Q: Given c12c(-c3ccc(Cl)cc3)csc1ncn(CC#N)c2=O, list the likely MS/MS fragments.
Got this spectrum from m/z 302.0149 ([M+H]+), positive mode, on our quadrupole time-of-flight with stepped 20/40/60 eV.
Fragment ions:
302.015:100 275.004:26 244.994:37 219.993:16 201.024:36 183.014:13 174.012:20 173.030:14 172.022:15 149.016:13
CCS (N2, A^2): 165.6
